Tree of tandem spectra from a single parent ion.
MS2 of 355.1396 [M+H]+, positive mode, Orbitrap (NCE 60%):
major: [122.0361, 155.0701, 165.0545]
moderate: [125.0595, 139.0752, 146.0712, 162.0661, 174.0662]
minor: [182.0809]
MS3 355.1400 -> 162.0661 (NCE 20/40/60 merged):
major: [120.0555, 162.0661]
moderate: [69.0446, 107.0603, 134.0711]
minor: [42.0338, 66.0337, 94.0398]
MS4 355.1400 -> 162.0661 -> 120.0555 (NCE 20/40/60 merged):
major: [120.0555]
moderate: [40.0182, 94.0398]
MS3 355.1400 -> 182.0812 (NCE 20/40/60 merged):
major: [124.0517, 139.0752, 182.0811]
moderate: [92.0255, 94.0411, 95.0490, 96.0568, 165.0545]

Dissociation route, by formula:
C18H19N4O4+ -(C10H11NO3)-> C8H8N3O+ -(C2H2O)-> C6H6N3+
C18H19N4O4+ -(C9H7N3O)-> C9H12NO3+
Which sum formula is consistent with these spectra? C18H18N4O4. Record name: 7-(3,5-dimethoxybenzoyl)-5,6,7,8-tetrahydropyrazolo[1,5-a]pyrido[4,3-d]pyrimidin-9(1H)-one. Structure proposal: COc1cc(OC)cc(C(=O)N2CCc3nc4cc[nH]n4c(=O)c3C2)c1.
